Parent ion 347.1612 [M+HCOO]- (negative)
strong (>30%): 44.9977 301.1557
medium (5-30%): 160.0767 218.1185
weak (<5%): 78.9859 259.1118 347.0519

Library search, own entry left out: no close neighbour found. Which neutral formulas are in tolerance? C17H22N2O3 (-0.2 ppm), C9H24ClFN6O2 (-1.1 ppm), C12H25F3N2OS (-3.2 ppm), C14H23FN2O4 (-3.9 ppm); 13 CHNOPSFCl formulas within 5 ppm. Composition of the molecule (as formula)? C17H22N2O3. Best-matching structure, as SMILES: c1cc(C(=O)NC2(C)CCCOC2)ccc1C(=O)NC1CC1. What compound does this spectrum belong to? N1-cyclopropyl-N4-(3-methyloxan-3-yl)benzene-1,4-dicarboxamide. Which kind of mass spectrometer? Orbitrap ID-X, MSn scans merged into one pseudo-MS2. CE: NCE 15/20/40/60 merged.
